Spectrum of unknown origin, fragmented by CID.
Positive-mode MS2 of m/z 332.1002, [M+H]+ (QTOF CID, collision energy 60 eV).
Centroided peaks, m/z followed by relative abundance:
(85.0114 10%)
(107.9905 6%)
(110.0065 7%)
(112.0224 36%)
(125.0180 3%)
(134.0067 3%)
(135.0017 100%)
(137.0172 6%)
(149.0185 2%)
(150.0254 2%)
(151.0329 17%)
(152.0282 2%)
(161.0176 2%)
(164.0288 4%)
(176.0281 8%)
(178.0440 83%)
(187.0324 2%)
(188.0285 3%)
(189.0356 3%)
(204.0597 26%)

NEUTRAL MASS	331.0925
PRECURSOR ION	C15H18N5S2+
FRAGMENTS	204.0597 C10H10N3S+, 178.0440 C8H8N3S+, 151.0329 C7H7N2S+, 135.0017 C6H3N2S+, 112.0224 C5H6NS+
FORMULA	C15H17N5S2
RDBE	10
GROUPS	tertiary amine; aniline nitrogen; piperazine; thiophene; thiazole; pyrimidine
SMILES	c1nc(N2CCN(CCc3cscn3)CC2)c2ccsc2n1
